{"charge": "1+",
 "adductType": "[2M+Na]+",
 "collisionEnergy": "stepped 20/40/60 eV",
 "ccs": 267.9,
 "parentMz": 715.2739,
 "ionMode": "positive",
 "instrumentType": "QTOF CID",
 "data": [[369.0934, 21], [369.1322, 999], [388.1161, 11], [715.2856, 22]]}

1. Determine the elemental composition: C20H18N4O2
